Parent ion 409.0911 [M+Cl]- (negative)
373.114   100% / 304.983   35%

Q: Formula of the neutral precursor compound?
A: C18H19FN4O2S
Q: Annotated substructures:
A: amide, benzene ring, pyrazole, thiazole, aryl fluoride
Q: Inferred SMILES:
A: CCc1nn(C)cc1NC(=O)Cn1c(-c2ccc(F)cc2)c(C)sc1=O
Q: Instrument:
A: Orbitrap ID-X
Q: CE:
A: 20% (normalized)
